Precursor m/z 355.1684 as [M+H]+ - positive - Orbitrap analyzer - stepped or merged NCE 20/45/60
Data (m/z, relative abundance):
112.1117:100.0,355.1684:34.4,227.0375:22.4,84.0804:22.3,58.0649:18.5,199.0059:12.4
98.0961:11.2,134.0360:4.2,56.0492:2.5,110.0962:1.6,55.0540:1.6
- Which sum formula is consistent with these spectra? C17H26N2O4S
- Which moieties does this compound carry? amide, methoxy, tertiary amine, benzene ring, pyrrolidine
- In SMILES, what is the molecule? CCN1CCCC1CNC(=O)c1cc(S(=O)(=O)CC)ccc1OC
- Assigned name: Sultopride
